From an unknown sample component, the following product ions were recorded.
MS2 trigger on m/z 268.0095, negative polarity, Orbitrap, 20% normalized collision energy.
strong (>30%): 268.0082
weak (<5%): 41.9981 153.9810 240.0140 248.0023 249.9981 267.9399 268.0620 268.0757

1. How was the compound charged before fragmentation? [M-H]-
2. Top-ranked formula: C11H6ClF2N3O
3. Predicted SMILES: c1c(C(=O)Nc2cnc(Cl)nc2)ccc(F)c1F
